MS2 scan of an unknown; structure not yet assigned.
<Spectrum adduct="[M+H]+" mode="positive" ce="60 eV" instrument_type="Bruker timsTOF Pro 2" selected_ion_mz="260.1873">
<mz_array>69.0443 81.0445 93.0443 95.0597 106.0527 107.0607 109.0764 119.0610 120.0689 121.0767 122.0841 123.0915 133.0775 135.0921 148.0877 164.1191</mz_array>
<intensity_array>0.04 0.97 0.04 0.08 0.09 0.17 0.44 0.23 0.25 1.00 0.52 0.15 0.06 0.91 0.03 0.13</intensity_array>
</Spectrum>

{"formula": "C14H21N5", "smiles": "CCn1ccnc1CNCC1CCCn2ccnc21"}
